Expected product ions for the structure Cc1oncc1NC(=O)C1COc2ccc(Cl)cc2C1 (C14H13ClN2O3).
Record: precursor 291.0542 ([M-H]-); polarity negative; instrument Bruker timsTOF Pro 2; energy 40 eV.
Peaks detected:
Tall [over 30%]	124.040 [C6H6NO2-] 126.996 [C6H4ClO-] 82.029 [C4H4NO-]
Medium [5 to 30%]	124.028 [C5H4N2O2-] 167.027 [C9H8ClO-] 125.036 [C5H5N2O2-] 153.012 [C8H6ClO-] 94.029
Short [up to 5%]	136.040 [C7H6NO2-] 195.022 [C10H8ClO2-] 165.011 [C9H6ClO-] 81.020
